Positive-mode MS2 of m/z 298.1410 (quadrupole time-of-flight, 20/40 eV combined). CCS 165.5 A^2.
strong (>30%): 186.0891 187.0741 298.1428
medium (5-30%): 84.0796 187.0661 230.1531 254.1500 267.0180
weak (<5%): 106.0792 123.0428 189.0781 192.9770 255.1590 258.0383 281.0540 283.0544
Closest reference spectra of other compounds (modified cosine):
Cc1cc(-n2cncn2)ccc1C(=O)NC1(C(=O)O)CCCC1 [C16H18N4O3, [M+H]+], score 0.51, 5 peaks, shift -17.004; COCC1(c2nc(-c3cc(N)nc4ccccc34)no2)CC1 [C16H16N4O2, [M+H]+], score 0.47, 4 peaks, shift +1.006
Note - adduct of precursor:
[M+Na]+
Formula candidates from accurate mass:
C14H23F2NS (-0.5 ppm), C16H21NO3 (-1.3 ppm), C9H21N7OS (-3.8 ppm), C9H18FN7O2 (+4.3 ppm), C14H20F3NO (+7.6 ppm); 10 CHNOPSFCl formulas within 10 ppm
What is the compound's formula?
C16H21NO3
Annotated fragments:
187.0741 C10H12NaO2+, 186.0891 C10H13NNaO+, 84.0796 C5H10N+
What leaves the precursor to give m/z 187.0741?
C6H9NO
Detected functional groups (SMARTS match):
carboxylic acid, amide, benzene ring
In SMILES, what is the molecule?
CC(Cc1ccccc1)C(=O)NC(C)(C(=O)O)C1CC1
What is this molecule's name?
2-(2-benzylpropanamido)-2-cyclopropylpropanoic acid
